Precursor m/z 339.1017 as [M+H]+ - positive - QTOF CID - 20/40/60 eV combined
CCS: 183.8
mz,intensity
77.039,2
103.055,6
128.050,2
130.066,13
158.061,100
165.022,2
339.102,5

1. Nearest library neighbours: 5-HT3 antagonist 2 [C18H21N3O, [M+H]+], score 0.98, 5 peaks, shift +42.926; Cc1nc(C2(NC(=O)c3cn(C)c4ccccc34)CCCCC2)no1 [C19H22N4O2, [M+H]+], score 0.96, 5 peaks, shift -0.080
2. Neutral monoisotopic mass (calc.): 338.0934
3. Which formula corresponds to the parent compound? C18H15ClN4O
4. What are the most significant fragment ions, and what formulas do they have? 158.061 C10H8NO+; 130.066 C9H8N+
5. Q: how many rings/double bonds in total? 13
6. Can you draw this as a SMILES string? Cn1cc(C(=O)NCc2cn3cc(Cl)ccc3n2)c2ccccc21
7. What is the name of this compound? N-({6-chloroimidazo[1,2-a]pyridin-2-yl}methyl)-1-methyl-1H-indole-3-carboxamide
